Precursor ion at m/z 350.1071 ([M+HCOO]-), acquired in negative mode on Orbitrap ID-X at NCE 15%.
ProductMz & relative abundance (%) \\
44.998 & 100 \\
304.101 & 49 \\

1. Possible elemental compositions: C16H19NO3S (+1.1 ppm), C13H20FNO4S (-2.7 ppm), C11H14F3N5O2 (-3.5 ppm), C10H20N5O2PS (+4.5 ppm); 17 CHNOPSFCl formulas within 5 ppm
2. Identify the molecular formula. C16H19NO3S
3. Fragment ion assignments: 304.101 C16H18NO3S-
4. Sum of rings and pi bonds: 8
5. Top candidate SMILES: O=C(NCC(O)c1ccoc1)C1(c2cccs2)CCCC1
